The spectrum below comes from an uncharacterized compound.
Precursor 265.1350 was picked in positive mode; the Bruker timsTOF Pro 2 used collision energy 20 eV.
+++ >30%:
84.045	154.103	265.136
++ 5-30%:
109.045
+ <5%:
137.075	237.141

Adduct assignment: [M+H]+
Monoisotopic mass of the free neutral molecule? 264.1274
Any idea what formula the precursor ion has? C14H18FN2O2+
Main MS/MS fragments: 154.103 C9H13FN+; 109.045 C7H6F+; 84.045 C4H6NO+
How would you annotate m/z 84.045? C4H6NO+
The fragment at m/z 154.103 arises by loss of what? C5H5NO2
Class-specific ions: 109.045 = fluorobenzyl
Formula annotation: C14H17FN2O2
Hydrogen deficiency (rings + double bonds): 7
Which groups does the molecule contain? amide, lactam, benzene ring, aryl fluoride
Canonical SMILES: c1ccc(F)cc1CCCNC(=O)C1CCC(=O)N1
